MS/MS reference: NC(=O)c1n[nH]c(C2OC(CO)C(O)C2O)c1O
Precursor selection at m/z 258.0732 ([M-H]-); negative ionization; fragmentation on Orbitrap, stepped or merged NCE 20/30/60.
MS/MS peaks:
# M/Z	relative abundance
41.998	0.16
67.018	0.04
68.014	0.02
70.029	0.04
79.018	0.05
98.024	0.11
122.036	0.02
123.009	0.04
125.035	0.09
150.031	0.06
168.041	1.00
169.025	0.06
198.051	0.06
258.072	0.25
